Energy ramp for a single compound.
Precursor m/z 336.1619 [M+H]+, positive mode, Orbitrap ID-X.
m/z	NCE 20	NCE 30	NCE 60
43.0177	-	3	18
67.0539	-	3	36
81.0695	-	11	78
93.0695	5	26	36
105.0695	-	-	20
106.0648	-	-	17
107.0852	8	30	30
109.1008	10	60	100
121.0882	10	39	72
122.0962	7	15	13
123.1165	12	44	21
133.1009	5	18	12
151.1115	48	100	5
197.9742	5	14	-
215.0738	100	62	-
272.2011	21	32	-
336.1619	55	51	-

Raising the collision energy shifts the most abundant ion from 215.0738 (C10H15O3S+) to 109.1008 (C8H13+).
- Can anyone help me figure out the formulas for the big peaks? 215.0738 C10H15O3S+; 151.1115 C10H15O+; 133.1009 C10H13+; 123.1165 C9H15+; 122.0962 C8H12N+; 121.0882 C8H11N+; 109.1008 C8H13+; 107.0852 C8H11+
- What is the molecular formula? C18H25NO3S
- SMILES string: Cc1ccc(NS(=O)(=O)CC23CCC(CC2=O)C3(C)C)cc1C
